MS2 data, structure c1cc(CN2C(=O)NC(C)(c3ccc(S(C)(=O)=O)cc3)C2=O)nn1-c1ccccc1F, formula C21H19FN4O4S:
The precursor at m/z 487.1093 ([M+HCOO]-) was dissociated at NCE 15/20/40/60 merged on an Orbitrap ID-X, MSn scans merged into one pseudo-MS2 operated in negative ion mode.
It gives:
s, over 30%:
441.104 [C21H18FN4O4S-] 224.038 [C10H10NO3S-] 155.017 [C7H7O2S-]
m, 5 to 30%:
363.090 78.986 [CH3O2S-] 63.962 [O2S-]
w, up to 5%:
209.015 139.994 118.030
